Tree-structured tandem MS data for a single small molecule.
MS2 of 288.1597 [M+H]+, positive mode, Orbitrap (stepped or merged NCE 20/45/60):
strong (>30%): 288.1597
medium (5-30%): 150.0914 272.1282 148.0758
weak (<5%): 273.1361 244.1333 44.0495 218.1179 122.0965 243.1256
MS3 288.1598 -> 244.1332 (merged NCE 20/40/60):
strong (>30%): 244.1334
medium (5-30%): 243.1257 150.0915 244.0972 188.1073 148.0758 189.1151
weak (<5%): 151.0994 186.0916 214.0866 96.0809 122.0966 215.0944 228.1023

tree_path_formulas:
C17H22NO3+ -(C2H4O)-> C15H18NO2+
Formula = C17H21NO3
Smiles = C12(c3ccc(OC)c(OC)c3)CCC(=O)C=C1N(C)CC2
Name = D7-Mesembrenone
